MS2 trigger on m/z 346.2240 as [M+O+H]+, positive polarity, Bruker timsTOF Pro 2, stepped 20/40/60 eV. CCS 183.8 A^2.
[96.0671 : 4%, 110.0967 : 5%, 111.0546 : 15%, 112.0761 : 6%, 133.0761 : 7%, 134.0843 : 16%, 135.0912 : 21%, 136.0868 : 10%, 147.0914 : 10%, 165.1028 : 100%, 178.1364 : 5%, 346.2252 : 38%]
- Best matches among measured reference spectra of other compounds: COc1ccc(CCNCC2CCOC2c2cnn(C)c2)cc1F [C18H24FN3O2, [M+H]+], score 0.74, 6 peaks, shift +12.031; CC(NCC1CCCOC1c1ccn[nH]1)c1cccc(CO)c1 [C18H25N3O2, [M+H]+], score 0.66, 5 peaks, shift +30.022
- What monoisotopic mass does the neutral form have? 329.2216
- Which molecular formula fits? C18H27N5O
- What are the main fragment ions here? 165.1028 C9H13N2O+, 135.0912 C8H11N2+, 134.0843 C8H10N2+
- Give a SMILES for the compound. n1cccn1CC1CCN(CC2CCOC2c2nccn2C)CC1
